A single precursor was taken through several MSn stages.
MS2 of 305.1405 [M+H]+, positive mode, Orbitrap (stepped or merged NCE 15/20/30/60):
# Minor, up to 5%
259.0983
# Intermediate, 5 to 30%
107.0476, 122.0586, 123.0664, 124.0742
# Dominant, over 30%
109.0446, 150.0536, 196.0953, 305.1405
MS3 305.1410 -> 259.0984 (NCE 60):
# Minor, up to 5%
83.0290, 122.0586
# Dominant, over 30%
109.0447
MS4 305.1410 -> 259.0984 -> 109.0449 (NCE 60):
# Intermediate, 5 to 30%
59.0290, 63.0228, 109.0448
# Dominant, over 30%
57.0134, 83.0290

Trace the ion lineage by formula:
C15H18FN4O2+ -(C2H6O)-> C13H12FN4O+ -(C6H6N4O)-> C7H6F+
formula	C15H17FN4O2
smiles	CCOC(=O)Nc1ccc(NCc2ccc(F)cc2)nc1N
name	Flupirtine
